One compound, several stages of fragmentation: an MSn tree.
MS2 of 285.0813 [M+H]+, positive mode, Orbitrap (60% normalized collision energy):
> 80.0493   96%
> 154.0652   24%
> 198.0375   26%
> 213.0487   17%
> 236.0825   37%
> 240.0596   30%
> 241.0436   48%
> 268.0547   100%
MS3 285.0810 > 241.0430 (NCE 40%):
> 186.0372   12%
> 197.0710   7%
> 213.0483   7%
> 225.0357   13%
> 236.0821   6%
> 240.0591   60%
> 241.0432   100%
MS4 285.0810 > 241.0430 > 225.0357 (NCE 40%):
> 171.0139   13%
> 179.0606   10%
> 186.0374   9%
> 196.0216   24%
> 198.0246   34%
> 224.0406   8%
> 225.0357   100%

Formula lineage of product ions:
C14H13N4OS+ -(CH4N2)-> C13H9N2OS+
formula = C14H12N4OS
class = Benzodiazines
name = Nolatrexed
smiles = Cc1ccc2[nH]c(N)nc(=O)c2c1Sc1ccncc1
